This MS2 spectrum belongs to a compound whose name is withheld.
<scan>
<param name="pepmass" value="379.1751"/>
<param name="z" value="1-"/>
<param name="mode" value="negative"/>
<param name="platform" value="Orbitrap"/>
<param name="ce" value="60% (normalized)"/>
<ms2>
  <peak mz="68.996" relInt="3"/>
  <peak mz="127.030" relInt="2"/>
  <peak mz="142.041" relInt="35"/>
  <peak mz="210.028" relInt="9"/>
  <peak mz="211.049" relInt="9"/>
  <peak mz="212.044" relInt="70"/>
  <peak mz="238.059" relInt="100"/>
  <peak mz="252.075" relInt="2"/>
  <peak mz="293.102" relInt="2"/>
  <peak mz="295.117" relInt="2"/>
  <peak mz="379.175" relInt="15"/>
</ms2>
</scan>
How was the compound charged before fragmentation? [M-H]-. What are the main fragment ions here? 238.059 C11H7F3N3-; 212.044 C9H5F3N3-; 142.041 C8H4N3-. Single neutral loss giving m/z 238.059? C8H15NO. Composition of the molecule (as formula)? C19H23F3N4O. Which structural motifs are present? tertiary amine, aniline nitrogen, benzene ring, piperidine, pyrimidine, trifluoromethyl. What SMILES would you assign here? c1(NC2CCN(CC3CCCO3)CC2)nc(C(F)(F)F)nc2ccccc12.
